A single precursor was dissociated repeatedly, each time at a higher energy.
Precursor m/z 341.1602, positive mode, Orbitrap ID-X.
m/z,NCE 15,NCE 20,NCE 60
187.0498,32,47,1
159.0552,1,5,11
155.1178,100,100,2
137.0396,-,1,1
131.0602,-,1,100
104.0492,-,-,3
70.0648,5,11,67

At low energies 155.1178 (C8H15N2O+) dominates the spectrum; 131.0602 (C8H7N2+) does so at high energies.
Adduct: [M+H]+
Formula: C18H20N4O3
Smiles: O=C(NC1CC1)C1CCCN1C(=O)Cn1c(=O)cnc2ccccc21
